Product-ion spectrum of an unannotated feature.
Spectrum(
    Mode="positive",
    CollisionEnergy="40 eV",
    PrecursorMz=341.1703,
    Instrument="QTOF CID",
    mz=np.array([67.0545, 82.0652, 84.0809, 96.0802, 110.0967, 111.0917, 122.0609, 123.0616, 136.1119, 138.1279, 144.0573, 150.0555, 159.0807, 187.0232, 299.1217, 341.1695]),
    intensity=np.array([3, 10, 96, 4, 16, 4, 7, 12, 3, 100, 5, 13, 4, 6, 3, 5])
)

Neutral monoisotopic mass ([M+H]+): 341.1703 - 1.0073 = 340.1630 Da
Note: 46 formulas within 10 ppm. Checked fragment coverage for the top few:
C16H24N2O6 -1.2 ppm, 91%
C17H25FN2O2S +2.8 ppm, 93%
C10H22F2N8OS +7.3 ppm, 94%
C14H21FN6O3 -8.5 ppm, 91%
Fragment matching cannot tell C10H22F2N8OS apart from C17H25FN2O2S; the correct formula is C17H25FN2O2S (+2.8 ppm, RDBE 6).
Reading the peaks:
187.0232 C8H8FO2S+, loss of C9H18N2
138.1279 C9H16N+, loss of C8H10FNO2S
123.0616 C8H8F+, loss of C9H18N2O2S
111.0917 C6H11N2+, loss of C11H15FO2S
110.0967 C7H12N+, loss of C10H14FNO2S
96.0802 C6H10N+, loss of C11H16FNO2S
84.0809 C5H10N+, loss of C12H16FNO2S; tetrahydropyridinium (piperidine type)
82.0652 C5H8N+, loss of C12H18FNO2S
67.0545 C5H7+, loss of C12H19FN2O2S
The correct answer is N-[1-(cyclopropylmethyl)piperidin-4-yl]-4-fluoro-3,5-dimethylbenzene-1-sulfonamide, C17H25FN2O2S, SMILES Cc1cc(S(=O)(=O)NC2CCN(CC3CC3)CC2)cc(C)c1F.
